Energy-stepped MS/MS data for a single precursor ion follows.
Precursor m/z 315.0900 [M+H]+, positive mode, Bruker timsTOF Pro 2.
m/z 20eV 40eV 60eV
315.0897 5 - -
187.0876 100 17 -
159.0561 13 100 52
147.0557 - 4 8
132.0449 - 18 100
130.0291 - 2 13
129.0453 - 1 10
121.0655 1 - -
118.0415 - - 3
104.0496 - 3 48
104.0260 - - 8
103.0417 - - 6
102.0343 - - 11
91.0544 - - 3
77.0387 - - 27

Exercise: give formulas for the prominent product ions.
159.0561 C9H7N2O+; 130.0291 C8H4NO+; 77.0387 C6H5+
Which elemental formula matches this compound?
C17H15ClN2O2
Exam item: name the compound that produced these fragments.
2-[3-(4-chlorophenoxy)propyl]-1,2-dihydrophthalazin-1-one
SMILES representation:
O=c1c2ccccc2cnn1CCCOc1ccc(Cl)cc1
